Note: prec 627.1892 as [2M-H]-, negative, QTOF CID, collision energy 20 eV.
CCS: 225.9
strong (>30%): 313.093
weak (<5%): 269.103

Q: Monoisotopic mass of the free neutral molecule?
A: 314.0991
Q: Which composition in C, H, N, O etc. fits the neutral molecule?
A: C13H13F3N4O2
Q: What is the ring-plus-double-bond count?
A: 8
